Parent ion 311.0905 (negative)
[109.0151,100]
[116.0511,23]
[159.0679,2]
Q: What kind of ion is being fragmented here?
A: [M-H]-
Q: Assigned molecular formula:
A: C14H12N6O3
Q: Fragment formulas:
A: 109.0151 C3HN4O-
Q: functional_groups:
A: ester, amide, methoxy, benzene ring, pyrazole
Q: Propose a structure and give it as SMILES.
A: c1(NC(=O)c2cc(C(=O)OC)nn2-c2ccccc2)nnc[nH]1
Q: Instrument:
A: Bruker timsTOF Pro 2
Q: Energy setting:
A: 40 eV
Q: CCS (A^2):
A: 175.3
